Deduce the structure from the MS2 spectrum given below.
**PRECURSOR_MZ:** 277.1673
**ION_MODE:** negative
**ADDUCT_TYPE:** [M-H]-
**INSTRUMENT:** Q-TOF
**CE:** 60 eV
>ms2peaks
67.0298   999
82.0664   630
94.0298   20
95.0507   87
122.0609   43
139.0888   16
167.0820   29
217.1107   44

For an [M-H]- ion, the uncharged species has mass 277.1673 + 1.0073 = 278.1746 Da.
Of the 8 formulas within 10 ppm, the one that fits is C14H22N4O2 (+1.1 ppm, RDBE 6).
Explaining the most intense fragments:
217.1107 C11H13N4O-, loss of C3H8O
122.0609 C7H8NO-, loss of C7H13N3O
95.0507 C6H7O-, loss of C8H14N4O
82.0664 C5H8N-, loss of C9H13N3O2
67.0298 C3H3N2-, loss of C11H18N2O2
Fragment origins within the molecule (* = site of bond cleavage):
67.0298 *c1ccnn1*
Taken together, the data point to N-(2-carbamoylcyclohexyl)-1-(propan-2-yl)-1H-pyrazole-5-carboxamide (C14H22N4O2; C1CCCC(C(N)=O)C1NC(=O)c1ccnn1C(C)C).
